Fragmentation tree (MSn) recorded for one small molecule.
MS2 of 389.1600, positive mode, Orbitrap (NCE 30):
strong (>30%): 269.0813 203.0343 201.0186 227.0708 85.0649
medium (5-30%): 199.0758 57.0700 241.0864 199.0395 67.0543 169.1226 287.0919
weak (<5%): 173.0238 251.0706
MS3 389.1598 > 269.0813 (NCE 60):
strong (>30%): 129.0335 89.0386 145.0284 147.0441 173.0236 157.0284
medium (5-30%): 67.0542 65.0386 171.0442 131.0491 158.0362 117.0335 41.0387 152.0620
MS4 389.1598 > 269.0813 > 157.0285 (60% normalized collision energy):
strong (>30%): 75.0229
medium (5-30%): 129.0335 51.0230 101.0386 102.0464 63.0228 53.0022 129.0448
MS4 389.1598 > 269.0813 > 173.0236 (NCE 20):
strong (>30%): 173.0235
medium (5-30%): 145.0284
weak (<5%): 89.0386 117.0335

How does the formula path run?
C21H25O7+ -(C5H12O3)-> C16H13O4+ -(C6H8O2)-> C10H5O2+
C21H25O7+ -(C5H12O3)-> C16H13O4+ -(C6H8O)-> C10H5O3+
- Give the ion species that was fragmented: [M+H]+
- Give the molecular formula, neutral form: C21H24O7
- Give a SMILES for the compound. c12ccc(=O)oc1c(OCC(OC(=O)CC(C)C)C(C)(C)O)c1occc1c2
- Identify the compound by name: Heraclenol 2'-O-isovalerate
